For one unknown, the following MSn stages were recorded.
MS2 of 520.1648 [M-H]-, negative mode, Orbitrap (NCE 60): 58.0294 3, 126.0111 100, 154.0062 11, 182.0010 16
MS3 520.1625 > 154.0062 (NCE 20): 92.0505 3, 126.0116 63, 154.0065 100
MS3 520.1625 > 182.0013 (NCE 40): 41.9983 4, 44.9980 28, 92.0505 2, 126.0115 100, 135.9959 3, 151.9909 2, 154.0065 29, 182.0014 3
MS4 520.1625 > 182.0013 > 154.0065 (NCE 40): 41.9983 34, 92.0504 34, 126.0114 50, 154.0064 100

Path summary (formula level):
C28H27ClN3O5- -(C21H22N2O4)-> C7H5ClNO-
C28H27ClN3O5- -(C20H22N2O3)-> C8H5ClNO2- -(CO)-> C7H5ClNO-
Assigned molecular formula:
C28H28ClN3O5
Proposed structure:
O=C(COCC(=O)N1CCN(C(c2ccccc2)c2ccccc2)CC1)Nc1ccc(Cl)cc1C(=O)O
